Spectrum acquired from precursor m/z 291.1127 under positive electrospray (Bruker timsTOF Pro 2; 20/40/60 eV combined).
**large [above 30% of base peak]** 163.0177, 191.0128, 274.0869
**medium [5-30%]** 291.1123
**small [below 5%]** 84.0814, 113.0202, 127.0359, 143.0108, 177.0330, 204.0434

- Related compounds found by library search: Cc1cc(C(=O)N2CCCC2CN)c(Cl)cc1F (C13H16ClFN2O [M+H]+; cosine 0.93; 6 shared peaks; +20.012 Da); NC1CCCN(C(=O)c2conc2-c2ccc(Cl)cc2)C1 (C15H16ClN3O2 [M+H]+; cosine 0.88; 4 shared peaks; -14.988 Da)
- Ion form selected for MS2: [M+H]+
- Monoisotopic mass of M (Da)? 290.1042
- Which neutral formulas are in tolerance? C8H12F2N8O2 (+1.0 ppm), C13H14F4N2O (+4.1 ppm), C13H20FO4P (-10.0 ppm); 40 CHNOPSFCl formulas within 10 ppm
- Formula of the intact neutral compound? C13H14F4N2O
- Major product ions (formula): 274.0869 C13H12F4NO+; 191.0128 C8H3F4O+
- What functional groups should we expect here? amide, primary amine, benzene ring, pyrrolidine, trifluoromethyl, aryl fluoride
- SMILES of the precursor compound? NCC1CCCN1C(=O)c1cccc(C(F)(F)F)c1F
